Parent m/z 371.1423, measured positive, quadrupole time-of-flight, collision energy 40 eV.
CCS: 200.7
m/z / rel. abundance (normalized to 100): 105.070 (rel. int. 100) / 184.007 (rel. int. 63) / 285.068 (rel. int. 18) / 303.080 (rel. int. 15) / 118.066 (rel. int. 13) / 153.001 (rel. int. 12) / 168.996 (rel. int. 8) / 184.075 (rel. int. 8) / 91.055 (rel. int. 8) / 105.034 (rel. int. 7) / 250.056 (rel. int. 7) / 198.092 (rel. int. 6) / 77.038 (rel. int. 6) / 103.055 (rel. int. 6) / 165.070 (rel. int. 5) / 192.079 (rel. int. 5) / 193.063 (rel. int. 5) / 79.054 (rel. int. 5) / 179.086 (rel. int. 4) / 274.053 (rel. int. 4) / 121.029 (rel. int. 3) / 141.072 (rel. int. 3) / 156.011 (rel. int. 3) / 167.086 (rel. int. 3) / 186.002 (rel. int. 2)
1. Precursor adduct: [M+H-CH3OH]+
2. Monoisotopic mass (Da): 402.1613
3. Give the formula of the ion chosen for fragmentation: C20H23N2O3S+
4. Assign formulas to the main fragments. 303.080 C15H15N2O3S+, 285.068 C15H13N2O2S+, 184.007 C7H6NO3S+, 118.066 C8H8N+, 105.070 C8H9+
5. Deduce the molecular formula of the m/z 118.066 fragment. C8H8N+
6. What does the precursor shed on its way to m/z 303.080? C5H8
7. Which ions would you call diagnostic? 105.034 = benzoyl; 91.055 = benzyl/tropylium; 77.038 = phenyl
8. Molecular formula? C21H26N2O4S
9. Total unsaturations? 10
10. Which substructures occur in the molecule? amide, methoxy, sulfonamide, benzene ring
11. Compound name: 3-(cyclopentylsulfamoyl)-N-{[3-(methoxymethyl)phenyl]methyl}benzamide
12. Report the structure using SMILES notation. C(=O)(NCc1cccc(COC)c1)c1cccc(S(=O)(=O)NC2CCCC2)c1
